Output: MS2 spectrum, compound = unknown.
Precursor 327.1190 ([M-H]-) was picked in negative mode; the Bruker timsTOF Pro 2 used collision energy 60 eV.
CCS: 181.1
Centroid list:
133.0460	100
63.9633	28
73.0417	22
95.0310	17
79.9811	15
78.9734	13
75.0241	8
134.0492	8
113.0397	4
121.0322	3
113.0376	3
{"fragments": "133.0460 C9H6F-, 95.0310 C6H4F-, 79.9811 H2NO2S-, 73.0417 C2H5N2O-, 63.9633 O2S-", "formula": "C15H21FN2O3S", "smiles": "CCCCS(=O)(=O)NCC(=O)NC1CCc2c(F)cccc21"}
